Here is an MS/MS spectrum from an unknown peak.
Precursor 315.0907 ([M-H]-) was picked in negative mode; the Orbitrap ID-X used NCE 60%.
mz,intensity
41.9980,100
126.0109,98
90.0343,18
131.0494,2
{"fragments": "90.0343 C6H4N-, 41.9980 CNO-", "formula": "C17H17ClN2O2", "groups": "alcohol; urea; benzene ring; aryl chloride", "smiles": "O=C(NCC1(O)CCc2ccccc21)Nc1ccccc1Cl"}
